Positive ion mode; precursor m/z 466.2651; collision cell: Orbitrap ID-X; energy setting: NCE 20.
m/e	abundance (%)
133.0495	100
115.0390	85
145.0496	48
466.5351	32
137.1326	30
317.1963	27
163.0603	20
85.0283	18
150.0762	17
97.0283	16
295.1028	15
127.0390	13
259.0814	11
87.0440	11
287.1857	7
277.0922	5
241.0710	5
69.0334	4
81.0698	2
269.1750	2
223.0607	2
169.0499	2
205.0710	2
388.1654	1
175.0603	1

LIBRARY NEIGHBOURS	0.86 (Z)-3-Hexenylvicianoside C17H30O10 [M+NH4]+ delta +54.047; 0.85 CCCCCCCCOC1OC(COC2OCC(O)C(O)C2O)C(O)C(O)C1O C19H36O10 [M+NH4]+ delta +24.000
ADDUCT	[M+NH4]+
CANDIDATE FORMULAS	C17H33ClN8O4 (-0.1 ppm), C21H36O10 (+1.0 ppm), C13H31F3N10O2S (+1.9 ppm), C16H36ClF2N6O2P (+4.2 ppm); 71 CHNOPSFCl formulas within 5 ppm
FORMULA	C21H36O10
CLASS	Terpene glycosides
SMILES	CC1(C)C2CCC(COC3OC(COC4OCC(O)(CO)C4O)C(O)C(O)C3O)C1C2
